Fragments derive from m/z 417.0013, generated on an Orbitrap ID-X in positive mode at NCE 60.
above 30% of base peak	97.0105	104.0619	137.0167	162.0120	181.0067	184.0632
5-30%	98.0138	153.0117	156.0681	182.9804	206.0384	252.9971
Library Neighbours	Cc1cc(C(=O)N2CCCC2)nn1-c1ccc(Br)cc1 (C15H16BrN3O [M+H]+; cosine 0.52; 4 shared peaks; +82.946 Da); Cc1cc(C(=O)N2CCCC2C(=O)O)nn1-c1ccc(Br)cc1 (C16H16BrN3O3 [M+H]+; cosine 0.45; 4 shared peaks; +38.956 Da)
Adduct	[M+H]+
Formula	C17H13BrN4O2S
Fragments	252.9971 C10H10BrN2O+; 206.0384 C9H8N3OS+; 184.0632 C11H8N2O+; 162.0120 C7H4N3S+; 156.0681 C10H8N2+; 137.0167 C6H5N2S+
Groups	amide; lactam; benzene ring; pyridine; piperazine; thiazole; aryl bromide
Smiles	O=C1NCCN(C(=O)c2nc3cccnc3s2)C1c1cccc(Br)c1
